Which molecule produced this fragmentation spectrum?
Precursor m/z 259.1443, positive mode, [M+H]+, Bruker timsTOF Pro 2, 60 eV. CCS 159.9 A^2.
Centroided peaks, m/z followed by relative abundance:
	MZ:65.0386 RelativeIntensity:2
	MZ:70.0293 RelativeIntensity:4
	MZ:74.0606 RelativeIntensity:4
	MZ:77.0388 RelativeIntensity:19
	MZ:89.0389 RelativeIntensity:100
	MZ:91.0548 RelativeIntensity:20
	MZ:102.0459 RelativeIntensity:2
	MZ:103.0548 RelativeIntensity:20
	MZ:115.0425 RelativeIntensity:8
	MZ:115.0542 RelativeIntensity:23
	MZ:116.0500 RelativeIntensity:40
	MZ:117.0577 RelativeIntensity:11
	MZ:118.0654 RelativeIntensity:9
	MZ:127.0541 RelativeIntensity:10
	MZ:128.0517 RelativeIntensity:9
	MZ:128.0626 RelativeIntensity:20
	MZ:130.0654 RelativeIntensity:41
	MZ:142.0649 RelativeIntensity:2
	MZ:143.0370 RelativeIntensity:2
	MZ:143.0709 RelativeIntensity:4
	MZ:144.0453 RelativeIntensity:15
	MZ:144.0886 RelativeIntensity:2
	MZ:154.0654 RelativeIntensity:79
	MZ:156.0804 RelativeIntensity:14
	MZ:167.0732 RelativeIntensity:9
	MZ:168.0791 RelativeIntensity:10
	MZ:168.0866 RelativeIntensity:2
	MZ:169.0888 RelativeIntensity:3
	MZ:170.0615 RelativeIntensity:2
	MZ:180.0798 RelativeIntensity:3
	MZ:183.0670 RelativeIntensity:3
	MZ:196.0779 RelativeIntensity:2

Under [M+H]+, neutral M equals 259.1443 - 1.0073 = 258.1370 Da.
Got 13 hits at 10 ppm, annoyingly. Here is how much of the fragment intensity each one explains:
C6H20FN6O2P +0.3 ppm, 77%
C15H18N2O2 +0.8 ppm, 96%
C8H15FN8O +6.7 ppm, 91%
Fragment-based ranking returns C15H18N2O2; error = +0.8 ppm, RDBE = 8.
My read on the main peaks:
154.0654 C11H8N+, loss of C4H11NO2
144.0453 C9H6NO+, loss of C6H13NO
130.0654 C9H8N+, loss of C6H11NO2
128.0626 C10H8+, loss of C5H11N2O2
116.0500 C8H6N+, loss of C7H13NO2
115.0542 C9H7+, loss of C6H12N2O2
77.0388 C6H5+, loss of C9H14N2O2; phenyl
Which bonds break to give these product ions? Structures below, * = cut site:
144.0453 *C(=O)c1cc2ccccc2n1*
130.0654 *Cn1c(*)cc2ccccc21
116.0500 *c1cc2ccccc2n1*
Note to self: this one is N(CCO)C(=O)c1cc2ccccc2n1CC1CC1, C15H18N2O2.
